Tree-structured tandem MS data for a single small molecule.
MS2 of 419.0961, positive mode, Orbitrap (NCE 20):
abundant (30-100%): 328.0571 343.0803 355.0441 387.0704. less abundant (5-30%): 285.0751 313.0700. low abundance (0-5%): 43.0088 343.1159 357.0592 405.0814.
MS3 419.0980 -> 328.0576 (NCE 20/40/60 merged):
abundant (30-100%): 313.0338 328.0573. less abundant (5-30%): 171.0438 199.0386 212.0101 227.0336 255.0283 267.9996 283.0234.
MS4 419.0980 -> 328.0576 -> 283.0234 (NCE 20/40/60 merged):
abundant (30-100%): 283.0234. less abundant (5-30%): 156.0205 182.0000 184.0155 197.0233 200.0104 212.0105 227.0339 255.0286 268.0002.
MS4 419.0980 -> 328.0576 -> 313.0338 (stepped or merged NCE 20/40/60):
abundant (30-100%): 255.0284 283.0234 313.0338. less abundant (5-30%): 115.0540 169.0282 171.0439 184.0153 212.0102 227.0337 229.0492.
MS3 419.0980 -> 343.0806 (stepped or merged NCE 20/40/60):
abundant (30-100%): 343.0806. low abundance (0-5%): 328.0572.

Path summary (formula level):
C20H19O10+ -(C3H7O3)-> C17H12O7+ -(C2H5O)-> C15H7O6+
C20H19O10+ -(C3H7O3)-> C17H12O7+ -(CH3)-> C16H9O7+
C20H19O10+ -(C2H4O3)-> C18H15O7+
{"adduct": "[M+H]+", "formula": "C20H18O10", "name": "Bifendate", "smiles": "COC(=O)c1cc(OC)c2c(c1-c1c(C(=O)OC)cc(OC)c3c1OCO3)OCO2"}
